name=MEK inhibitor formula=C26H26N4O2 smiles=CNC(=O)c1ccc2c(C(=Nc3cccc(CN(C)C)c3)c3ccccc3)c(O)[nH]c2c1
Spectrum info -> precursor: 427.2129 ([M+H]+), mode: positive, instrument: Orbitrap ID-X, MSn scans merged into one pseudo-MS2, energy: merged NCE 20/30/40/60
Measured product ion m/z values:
58.0286 21
193.0887 12
194.0964 29
204.0809 13
219.0919 24
222.0914 14
247.0866 9
279.1123 9
280.1118 16
295.1234 14
296.1313 7
297.1390 24
307.1233 12
310.1104 19
323.1181 8
324.1255 7
325.1336 66
351.1130 8
382.1552 100
427.2132 58
